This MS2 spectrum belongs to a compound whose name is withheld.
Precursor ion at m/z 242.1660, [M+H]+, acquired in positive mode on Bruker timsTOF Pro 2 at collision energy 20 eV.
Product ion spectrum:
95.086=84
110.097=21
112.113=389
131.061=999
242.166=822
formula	C15H19N3
groups	tertiary amine; benzene ring; pyrrolidine; pyrazole
smiles	c1ccc2c(CN3CCCC3C3CC3)n[nH]c2c1
